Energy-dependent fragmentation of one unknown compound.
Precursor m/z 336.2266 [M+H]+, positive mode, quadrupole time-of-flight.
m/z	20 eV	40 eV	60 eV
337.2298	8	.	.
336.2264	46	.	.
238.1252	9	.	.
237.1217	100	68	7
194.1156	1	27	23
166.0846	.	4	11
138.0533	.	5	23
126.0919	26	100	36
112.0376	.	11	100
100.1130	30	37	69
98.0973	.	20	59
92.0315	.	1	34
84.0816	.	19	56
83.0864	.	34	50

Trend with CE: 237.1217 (C10H16F3N2O+) dominant early, 112.0376 (C3H5F3N+) dominant late.
Formula	C16H28F3N3O
Smiles	CC1CCCN(C(=O)NCCC2CCN(CC(F)(F)F)CC2)C1
